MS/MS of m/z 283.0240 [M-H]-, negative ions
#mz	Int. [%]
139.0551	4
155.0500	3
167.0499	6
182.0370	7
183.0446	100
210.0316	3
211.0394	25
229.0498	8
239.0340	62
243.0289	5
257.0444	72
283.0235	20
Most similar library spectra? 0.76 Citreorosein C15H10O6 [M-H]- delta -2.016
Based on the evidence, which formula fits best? C15H8O6
Which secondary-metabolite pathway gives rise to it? Polyketides; Polycyclic aromatic polyketides
What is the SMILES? O=C(O)c1cc(O)c2c(c1)C(=O)c1cccc(O)c1C2=O
What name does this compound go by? Rhein
Which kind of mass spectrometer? Orbitrap ID-X
CE: stepped or merged NCE 20/30/60
